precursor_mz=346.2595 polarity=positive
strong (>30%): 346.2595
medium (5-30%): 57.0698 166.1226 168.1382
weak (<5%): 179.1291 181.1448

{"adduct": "[M+H]+", "formula": "C19H31N5O", "fragments": "179.1291 C9H15N4+, 168.1382 C10H18NO+, 166.1226 C10H16NO+, 57.0698 C4H9+", "smiles": "C1CN(C(=O)C(C)(C)C)CCC1N(c1cc(N(C)C)ncn1)C1CC1", "instrument": "Orbitrap ID-X", "collision_energy": "NCE 20%"}
